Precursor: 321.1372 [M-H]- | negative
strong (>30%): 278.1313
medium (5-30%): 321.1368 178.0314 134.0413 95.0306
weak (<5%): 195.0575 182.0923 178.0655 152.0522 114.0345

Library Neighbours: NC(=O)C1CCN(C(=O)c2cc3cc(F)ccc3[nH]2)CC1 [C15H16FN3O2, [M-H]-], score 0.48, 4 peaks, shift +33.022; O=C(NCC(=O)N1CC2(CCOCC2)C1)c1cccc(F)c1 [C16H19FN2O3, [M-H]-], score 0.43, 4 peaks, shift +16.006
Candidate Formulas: C15H19FN4O3 (+1.1 ppm), C14H26O6S (-1.7 ppm), C12H20F2N4O4 (-2.4 ppm); 37 CHNOPSFCl formulas within 10 ppm
Formula: C15H19FN4O3
Neutral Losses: CHNO (isocyanic acid) to 278.1313
Groups: amide, urea, benzene ring, aryl fluoride
Smiles: c1(F)cccc(C(=O)NCC(=O)N2CCCN(C(N)=O)CC2)c1
Name: 4-{2-[(3-fluorophenyl)formamido]acetyl}-1,4-diazepane-1-carboxamide
Instrument: Bruker timsTOF Pro 2
Collision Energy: 20/40/60 eV combined
Ccs: 171.3
